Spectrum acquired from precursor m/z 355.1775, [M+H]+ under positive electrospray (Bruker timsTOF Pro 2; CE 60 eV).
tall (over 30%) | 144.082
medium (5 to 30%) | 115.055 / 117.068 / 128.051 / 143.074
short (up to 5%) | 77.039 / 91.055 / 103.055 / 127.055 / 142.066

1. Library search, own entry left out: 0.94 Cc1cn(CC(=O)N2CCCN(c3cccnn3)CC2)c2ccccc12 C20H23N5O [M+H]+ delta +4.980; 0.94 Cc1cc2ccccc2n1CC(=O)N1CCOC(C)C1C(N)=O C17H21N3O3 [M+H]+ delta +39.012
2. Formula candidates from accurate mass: C19H22N4O3 (+2.9 ppm), C13H23N8O2P (+5.8 ppm), C24H22N2O (-8.4 ppm); 52 CHNOPSFCl formulas within 10 ppm
3. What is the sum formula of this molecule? C19H22N4O3
4. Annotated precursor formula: C19H23N4O3+
5. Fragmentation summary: 144.082 C10H10N+; 143.074 C10H9N+; 115.055 C9H7+
6. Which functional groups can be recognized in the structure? amide; alcohol; benzene ring; indole; pyrrolidine
7. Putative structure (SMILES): C1C(O)CC(c2nnc(CC)o2)N1C(=O)Cn1cc(C)c2ccccc21
